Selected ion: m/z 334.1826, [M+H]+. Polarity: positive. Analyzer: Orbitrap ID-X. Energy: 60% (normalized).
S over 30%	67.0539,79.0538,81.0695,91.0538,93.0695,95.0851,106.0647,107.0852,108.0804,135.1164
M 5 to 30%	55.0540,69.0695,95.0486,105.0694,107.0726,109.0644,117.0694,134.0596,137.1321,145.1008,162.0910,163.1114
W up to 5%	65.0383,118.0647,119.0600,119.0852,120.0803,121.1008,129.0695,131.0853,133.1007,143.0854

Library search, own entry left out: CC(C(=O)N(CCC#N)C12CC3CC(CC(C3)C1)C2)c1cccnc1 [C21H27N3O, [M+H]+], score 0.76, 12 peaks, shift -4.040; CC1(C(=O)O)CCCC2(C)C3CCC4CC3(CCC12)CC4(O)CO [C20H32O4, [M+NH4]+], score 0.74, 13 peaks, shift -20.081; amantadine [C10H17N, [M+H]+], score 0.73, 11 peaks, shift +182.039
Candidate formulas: C19H27NO2S (-2.8 ppm), C11H26ClF2N5O2 (+3.0 ppm), C19H24FNO3 (+3.9 ppm), C17H26F3NS (+4.6 ppm); 15 CHNOPSFCl formulas within 5 ppm
What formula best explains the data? C19H27NO2S
What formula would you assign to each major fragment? 135.1164 C10H15+; 108.0804 C7H10N+; 93.0695 C7H9+; 81.0695 C6H9+; 67.0539 C5H7+
Diagnostic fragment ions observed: 91.0538 = benzyl/tropylium
What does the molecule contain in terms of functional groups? amide, benzene ring
Molecular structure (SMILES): C[S+]([O-])Cc1cccc(NC(=O)C2CCC3CCCCC3C2)c1
Molecule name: N-[3-(methanesulfinylmethyl)phenyl]-decahydronaphthalene-2-carboxamide
